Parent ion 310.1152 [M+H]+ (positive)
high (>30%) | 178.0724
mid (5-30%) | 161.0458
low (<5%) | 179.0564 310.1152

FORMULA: C12H15N5O5
FRAGMENTS: 178.0724 C7H8N5O+, 161.0458 C7H5N4O+
RDBE: 8
CLASS: Pyrrolopyrimidine nucleosides and nucleotides
NP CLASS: Carbohydrates > Nucleosides > Purine nucleos(t)ides
GROUPS: amide; alcohol; pyrimidine
NAME: sangivamycin
SMILES: C1(n2cc(C(N)=O)c3c(N)ncnc32)OC(CO)C(O)C1O
INSTRUMENT: Orbitrap ID-X
COLLISION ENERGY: NCE 30
